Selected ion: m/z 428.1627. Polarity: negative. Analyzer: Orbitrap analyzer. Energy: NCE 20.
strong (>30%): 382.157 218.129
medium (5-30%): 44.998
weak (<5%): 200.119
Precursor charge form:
[M+HCOO]-
Molecular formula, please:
C21H22FN3O3
Annotate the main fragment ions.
382.157 C21H21FN3O3-, 218.129 C12H16N3O-
What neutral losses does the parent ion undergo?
CH2O2 (formic acid from the adduct) to 382.157
What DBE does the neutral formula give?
12
Resolved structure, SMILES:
NC(=O)C1CCN(c2ccccc2NC(=O)C2Cc3cc(F)ccc3O2)CC1
